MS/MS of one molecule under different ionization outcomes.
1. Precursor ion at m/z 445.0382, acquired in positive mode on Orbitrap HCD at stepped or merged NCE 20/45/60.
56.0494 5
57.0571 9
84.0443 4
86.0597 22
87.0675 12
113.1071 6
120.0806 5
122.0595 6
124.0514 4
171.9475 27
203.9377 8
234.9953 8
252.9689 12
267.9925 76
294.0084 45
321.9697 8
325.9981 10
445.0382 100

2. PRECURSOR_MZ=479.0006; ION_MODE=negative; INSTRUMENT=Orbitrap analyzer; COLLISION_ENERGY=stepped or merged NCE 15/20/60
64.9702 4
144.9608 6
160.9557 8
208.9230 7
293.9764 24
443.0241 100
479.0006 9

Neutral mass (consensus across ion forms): 444.0309 from 445.0382 as [M+H]+, 444.0312 from 479.0006 as [M+Cl]-
1. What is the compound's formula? C18H18Cl2N2O5S
2. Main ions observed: from the [M+Cl]- precursor, 443.0241 C18H17Cl2N2O5S-, 293.9764 C10H10Cl2NO3S-, 208.9230 C6H3Cl2O2S-, 64.9702 HO2S-
3. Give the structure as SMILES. c1(C(=O)Nc2ccc(OC)cc2)cc(S(=O)(=O)N2CCOCC2)c(Cl)cc1Cl
